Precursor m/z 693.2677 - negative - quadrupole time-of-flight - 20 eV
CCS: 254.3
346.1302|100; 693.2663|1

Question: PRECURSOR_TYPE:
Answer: [2M-H]-
Question: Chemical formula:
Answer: C18H21NO6
Question: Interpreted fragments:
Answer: 346.1302 C18H20NO6-
